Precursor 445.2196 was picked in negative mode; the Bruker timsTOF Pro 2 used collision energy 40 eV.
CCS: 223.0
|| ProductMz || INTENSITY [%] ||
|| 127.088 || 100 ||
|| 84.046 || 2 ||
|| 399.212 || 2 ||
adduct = [M+HCOO]-
candidate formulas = C18H38FO4PS (+0.4 ppm), C20H28N6O3 (-2.2 ppm), C13H34ClN8O2P (-4.2 ppm), C15H31F3N6OS (-4.5 ppm), C15H34FN4O5P (-9.2 ppm); 75 CHNOPSFCl formulas within 10 ppm
formula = C20H28N6O3
groups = amide; urea; pyridine; piperazine; pyrrolidine
smiles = O=C(Nc1ccc(N2CCN(C(=O)C3CC3)CC2)nc1)N1CC(C)C(C(N)=O)C1
